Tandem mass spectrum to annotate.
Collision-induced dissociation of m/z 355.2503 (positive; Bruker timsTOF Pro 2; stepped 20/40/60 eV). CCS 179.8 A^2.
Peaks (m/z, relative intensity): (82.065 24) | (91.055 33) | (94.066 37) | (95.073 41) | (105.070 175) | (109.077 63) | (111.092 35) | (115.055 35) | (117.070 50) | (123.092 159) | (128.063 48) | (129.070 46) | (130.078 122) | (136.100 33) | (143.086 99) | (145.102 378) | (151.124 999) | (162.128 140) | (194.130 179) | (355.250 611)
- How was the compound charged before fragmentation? [M+H]+
- So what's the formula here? C21H30N4O
- Top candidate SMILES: Cc1ccc(CC2CN(C(=O)NC(C)Cc3c(C)nn(C)c3C)C2)cc1
